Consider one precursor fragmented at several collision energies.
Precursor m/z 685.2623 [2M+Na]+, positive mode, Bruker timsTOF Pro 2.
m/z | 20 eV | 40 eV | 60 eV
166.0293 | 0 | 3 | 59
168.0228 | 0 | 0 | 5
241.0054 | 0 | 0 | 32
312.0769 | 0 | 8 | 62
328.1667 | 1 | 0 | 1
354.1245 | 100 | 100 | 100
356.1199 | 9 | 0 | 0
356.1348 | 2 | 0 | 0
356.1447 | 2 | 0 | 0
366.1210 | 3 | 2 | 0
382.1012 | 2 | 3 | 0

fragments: 354.1245 C17H21N3NaO2S+, 166.0293 C6H9NNaOS+
formula: C17H21N3O2S
smiles: CC(C)n1c(SCC(=O)N2CCCC2)nc2ccccc2c1=O
